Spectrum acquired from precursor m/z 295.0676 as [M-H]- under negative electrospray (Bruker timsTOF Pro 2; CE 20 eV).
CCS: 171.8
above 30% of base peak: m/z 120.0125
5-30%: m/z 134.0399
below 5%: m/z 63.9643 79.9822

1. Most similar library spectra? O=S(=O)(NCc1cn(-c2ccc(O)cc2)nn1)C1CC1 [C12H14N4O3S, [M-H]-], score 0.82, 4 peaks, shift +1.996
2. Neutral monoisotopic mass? 296.0743
3. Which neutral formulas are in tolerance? C7H16F3N2O5P (-0.1 ppm), C8H16ClF3N2O4 (-0.7 ppm), C12H13FN4O2S (+1.9 ppm), C16H18Cl2O (+4.7 ppm), C8H13FN4O7 (-6.6 ppm); 50 CHNOPSFCl formulas within 10 ppm
4. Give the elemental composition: C12H13FN4O2S
5. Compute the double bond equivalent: 8
6. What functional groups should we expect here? sulfonamide; benzene ring; aryl fluoride
7. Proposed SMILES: O=S(=O)(NCc1cn(-c2ccc(F)cc2)nn1)C1CC1
